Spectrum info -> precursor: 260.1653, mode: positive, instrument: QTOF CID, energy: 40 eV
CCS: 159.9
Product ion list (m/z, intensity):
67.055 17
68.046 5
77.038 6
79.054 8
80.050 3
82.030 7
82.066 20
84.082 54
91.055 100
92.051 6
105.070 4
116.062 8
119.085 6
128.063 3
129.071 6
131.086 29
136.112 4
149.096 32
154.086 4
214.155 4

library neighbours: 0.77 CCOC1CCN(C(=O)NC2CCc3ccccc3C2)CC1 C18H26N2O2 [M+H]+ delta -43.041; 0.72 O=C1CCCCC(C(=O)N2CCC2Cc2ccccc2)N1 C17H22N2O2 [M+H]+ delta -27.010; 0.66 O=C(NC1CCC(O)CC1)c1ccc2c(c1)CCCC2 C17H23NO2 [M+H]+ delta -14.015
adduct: [M+H-CH3OH]+
candidate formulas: C10H25N7OS (+0.4 ppm), C17H25NO3 (+2.7 ppm), C15H27F2NS (+3.5 ppm), C12H26ClN5O (+5.7 ppm), C15H22FN5 (-5.8 ppm); 10 CHNOPSFCl formulas within 10 ppm
formula: C17H25NO3
diagnostic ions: 91.055 = benzyl/tropylium
smiles: COC1(CNC(=O)C(C)(O)C(C)c2ccccc2)CCC1
